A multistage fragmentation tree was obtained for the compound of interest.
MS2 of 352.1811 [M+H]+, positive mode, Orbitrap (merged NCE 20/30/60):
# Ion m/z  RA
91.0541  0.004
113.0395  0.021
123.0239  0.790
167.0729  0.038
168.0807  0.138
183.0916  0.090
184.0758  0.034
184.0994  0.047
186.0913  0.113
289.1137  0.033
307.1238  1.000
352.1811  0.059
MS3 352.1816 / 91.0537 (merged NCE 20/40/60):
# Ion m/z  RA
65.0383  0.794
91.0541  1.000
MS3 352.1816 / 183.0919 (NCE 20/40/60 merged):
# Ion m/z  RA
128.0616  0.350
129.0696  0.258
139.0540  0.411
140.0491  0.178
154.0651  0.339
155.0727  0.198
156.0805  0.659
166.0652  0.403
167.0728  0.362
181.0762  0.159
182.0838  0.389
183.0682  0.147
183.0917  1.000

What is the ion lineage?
C21H23FN3O+, minus C9H12FNO gives C12H11N2+
Formula	C21H22FN3O
Class	Indoles and derivatives / Carbazoles
Smiles	CN(C)C1CCc2[nH]c3ccc(NC(=O)c4ccc(F)cc4)cc3c2C1
